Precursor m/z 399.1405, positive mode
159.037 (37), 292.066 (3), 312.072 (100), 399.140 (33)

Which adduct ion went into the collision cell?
[M+H]+
Suggest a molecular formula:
C18H21ClF2N4O2
Interpreted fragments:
312.072 C14H13ClF2N3O+
Total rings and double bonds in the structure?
9
Molecular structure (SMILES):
Cn1ncc(C(=O)NCC(c2ccccc2Cl)N2CCOCC2)c1C(F)F
Which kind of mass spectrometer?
Bruker timsTOF Pro 2
Collision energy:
20 eV
Collision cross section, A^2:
188.4
